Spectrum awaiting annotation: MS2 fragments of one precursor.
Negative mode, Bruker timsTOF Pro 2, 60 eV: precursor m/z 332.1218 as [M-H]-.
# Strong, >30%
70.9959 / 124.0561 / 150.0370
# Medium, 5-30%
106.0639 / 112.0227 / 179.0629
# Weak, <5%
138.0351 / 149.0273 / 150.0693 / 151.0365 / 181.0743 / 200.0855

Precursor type [M-H]-; M(neutral) = 332.1218 + 1.0073 = 333.1291 Da.
Only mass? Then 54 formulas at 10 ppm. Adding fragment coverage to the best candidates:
C8H19F3N7O2P +0.2 ppm, 100%
C12H23N5O2S2 -0.7 ppm, 98%
C10H17F2N9S -1.5 ppm, 100%
C10H14F3N9O +5.2 ppm, 100%
C17H20FN3OS -6.1 ppm, 99%
Fragment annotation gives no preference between C17H20FN3OS and C10H17F2N9S; C17H20FN3OS is the formula (-6.1 ppm, RDBE 9).
Assign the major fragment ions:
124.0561 C7H7FN-, loss of C10H12N2OS
112.0227 C5H6NS-, loss of C12H13FN2O
106.0639 C7H8N-, loss of C10H11FN2OS
Annotated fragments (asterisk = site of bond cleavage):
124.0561 *Nc1ccc(F)cc1C
112.0227 *Cc1nc(C)sc1*
106.0639 *Nc1ccc(*)cc1C
The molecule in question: 1-(4-fluoro-2-methylphenyl)-3-methyl-3-(2-methyl-4,5,6,7-tetrahydro-1,3-benzothiazol-7-yl)urea (C17H20FN3OS), SMILES Cc1nc2c(s1)C(N(C)C(=O)Nc1ccc(F)cc1C)CCC2.
